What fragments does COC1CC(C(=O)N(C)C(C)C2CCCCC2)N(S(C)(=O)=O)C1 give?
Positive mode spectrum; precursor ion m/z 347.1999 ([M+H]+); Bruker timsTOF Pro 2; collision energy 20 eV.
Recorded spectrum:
[100.077, 18%] C5H10NO+, [111.118, 3%] C8H15+, [178.054, 12%] C6H12NO3S+, [205.065, 36%], [237.091, 100%], [315.175, 10%] C15H27N2O3S+, [347.201, 29%] C16H31N2O4S+
